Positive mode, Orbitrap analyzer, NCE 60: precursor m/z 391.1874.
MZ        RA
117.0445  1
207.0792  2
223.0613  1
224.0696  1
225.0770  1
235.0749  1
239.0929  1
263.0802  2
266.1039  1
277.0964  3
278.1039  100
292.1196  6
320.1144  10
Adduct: [M+H]+
Formula: C21H22N6O2
Smiles: COc1ccc(-c2cc3c4nnc(CCC(=O)N5CCCC5)n4ccn3n2)cc1
Name: 3-[9-(4-METHOXYPHENYL)PYRAZOLO[1,5-A][1,2,4]TRIAZOLO[3,4-C]PYRAZIN-3-YL]-1-(1-PYRROLIDINYL)-1-PROPANONE
